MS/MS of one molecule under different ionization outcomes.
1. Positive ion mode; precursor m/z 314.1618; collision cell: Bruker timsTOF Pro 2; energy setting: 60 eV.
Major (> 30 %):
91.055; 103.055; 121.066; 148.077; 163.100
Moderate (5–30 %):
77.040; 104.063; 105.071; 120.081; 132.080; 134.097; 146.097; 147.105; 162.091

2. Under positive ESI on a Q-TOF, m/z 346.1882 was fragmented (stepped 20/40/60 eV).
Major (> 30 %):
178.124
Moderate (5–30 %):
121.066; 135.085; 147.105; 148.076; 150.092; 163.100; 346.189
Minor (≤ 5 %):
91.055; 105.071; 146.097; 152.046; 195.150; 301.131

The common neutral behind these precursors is 345.1807 from 314.1618 as [M+H-CH3OH]+, 345.1809 from 346.1882 as [M+H]+.
Formula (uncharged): C17H23N5O3
Note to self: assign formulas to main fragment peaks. from the [M+H]+ precursor, 178.124 C11H16NO+; 150.092 C9H12NO+; 148.076 C9H10NO+; 147.105 C10H13N+; 121.066 C8H9O+
What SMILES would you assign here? COc1ccc(C(CN(C)C)NC(=O)Nc2cncnc2OC)cc1
Proposed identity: 3-[2-(dimethylamino)-1-(4-methoxyphenyl)ethyl]-1-(4-methoxypyrimidin-5-yl)urea
